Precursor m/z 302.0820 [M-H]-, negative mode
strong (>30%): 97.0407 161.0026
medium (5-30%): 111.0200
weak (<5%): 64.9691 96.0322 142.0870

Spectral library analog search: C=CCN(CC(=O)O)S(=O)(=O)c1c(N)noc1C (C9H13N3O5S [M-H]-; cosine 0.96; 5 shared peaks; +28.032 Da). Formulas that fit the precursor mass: C11H17N3O5S (+1.3 ppm), C11H15ClFN5O2 (-1.8 ppm), C8H16ClF2N5O3 (-5.6 ppm), C17H10FN5 (-9.1 ppm), C9H16F3N3O3S (+9.3 ppm); 55 CHNOPSFCl formulas within 10 ppm. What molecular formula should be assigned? C11H17N3O5S. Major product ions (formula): 161.0026 C4H5N2O3S-; 142.0870 C7H12NO2-; 97.0407 C4H5N2O-. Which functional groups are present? carboxylic acid; sulfonamide; pyrrolidine. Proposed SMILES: Cc1onc(N)c1S(=O)(=O)N1C(C(=O)O)CCC1(C)C. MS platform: Bruker timsTOF Pro 2. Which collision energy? 40 eV. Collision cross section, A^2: 161.7.
